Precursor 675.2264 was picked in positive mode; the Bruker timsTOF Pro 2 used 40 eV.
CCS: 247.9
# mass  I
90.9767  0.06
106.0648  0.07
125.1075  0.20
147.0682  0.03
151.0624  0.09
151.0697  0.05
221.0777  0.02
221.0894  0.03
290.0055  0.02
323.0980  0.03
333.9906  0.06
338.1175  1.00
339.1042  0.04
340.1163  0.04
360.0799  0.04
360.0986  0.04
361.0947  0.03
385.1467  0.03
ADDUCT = [2M+H]+
FORMULA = C15H19N3O4S
SMILES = CC(C)Cn1cnc(S(=O)(=O)Nc2ccc(CC(=O)O)cc2)c1
